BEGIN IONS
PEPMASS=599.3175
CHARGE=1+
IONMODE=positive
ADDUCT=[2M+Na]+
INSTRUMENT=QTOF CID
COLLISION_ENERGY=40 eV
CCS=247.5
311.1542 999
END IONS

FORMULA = C17H21FN2O
